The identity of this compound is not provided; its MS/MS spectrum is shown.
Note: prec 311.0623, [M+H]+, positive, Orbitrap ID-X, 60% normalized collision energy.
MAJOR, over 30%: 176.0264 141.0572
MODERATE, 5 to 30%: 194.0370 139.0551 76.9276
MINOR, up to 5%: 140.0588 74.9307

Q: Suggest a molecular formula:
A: C14H15ClN2O2S
Q: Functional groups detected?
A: secondary amine; benzene ring; pyridine; aryl chloride
Q: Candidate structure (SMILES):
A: O=S1(=O)CCC(NCc2ccc(Cl)c3cccnc23)C1
